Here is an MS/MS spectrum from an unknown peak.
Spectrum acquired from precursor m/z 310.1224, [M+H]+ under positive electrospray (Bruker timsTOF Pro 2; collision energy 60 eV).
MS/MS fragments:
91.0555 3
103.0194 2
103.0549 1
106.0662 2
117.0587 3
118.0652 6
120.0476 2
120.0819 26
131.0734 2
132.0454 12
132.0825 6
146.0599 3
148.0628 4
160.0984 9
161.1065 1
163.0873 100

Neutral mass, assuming [M+H]+: 310.1224 - 1.0073 = 309.1151 Da.
We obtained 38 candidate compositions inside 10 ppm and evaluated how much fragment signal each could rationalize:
C12H13F2N7O +0.5 ppm, 100%
C14H19N3O3S +1.3 ppm, 100%
C14H17ClFN5 -1.7 ppm, 99%
C12H16FN7S -6.7 ppm, 100%
Fragments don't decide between C14H19N3O3S and C12H13F2N7O here. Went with C14H19N3O3S (+1.3 ppm, RDBE 7).
Product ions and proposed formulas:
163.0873 C9H11N2O+, loss of C5H9NO2S
148.0628 C8H8N2O+, loss of C6H12NO2S
132.0825 C6H14NS+, loss of C8H6N2O3
132.0454 C8H6NO+, loss of C6H14N2O2S
120.0819 C8H10N+, loss of C6H10N2O3S
118.0652 C8H8N+, loss of C6H12N2O3S
117.0587 C8H7N+, loss of C6H13N2O3S
Spectrum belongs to 4-[4-(cyclopropanesulfonyl)piperazin-1-yl]benzamide (C14H19N3O3S); structure given as NC(=O)c1ccc(N2CCN(S(=O)(=O)C3CC3)CC2)cc1.
